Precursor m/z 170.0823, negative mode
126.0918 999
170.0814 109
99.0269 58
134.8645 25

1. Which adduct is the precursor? [M-H]-
2. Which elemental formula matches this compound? C8H13NO3
3. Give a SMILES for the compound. CCN1C(=O)CCC1CC(=O)O
4. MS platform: Orbitrap ID-X
5. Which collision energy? 30% (normalized)
